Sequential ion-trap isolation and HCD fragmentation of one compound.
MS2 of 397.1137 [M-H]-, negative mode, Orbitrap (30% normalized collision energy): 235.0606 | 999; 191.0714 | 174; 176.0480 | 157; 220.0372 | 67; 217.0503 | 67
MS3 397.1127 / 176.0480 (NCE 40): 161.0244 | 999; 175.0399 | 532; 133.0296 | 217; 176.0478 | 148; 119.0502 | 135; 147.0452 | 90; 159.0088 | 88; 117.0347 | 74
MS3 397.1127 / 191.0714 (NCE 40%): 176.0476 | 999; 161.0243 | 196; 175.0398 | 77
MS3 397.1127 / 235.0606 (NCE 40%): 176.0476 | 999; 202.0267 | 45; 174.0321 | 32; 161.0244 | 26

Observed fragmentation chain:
C18H21O10-, minus C8H13O7 gives C10H8O3-
C18H21O10-, minus C7H10O7 gives C11H11O3-
C18H21O10-, minus C6H10O5 gives C12H11O5-
Question: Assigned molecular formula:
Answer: C18H22O10
Question: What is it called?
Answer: Cnidioside B
Question: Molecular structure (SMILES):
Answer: C(Cc1cc2ccoc2c(OC)c1OC1OC(CO)C(O)C(O)C1O)C(=O)O
